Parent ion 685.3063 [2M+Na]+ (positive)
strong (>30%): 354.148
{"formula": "C19H22FNO3", "fragments": "354.148 C19H22FNNaO3+", "instrument": "Bruker timsTOF Pro 2", "collision_energy": "40 eV", "ccs": "247.8"}
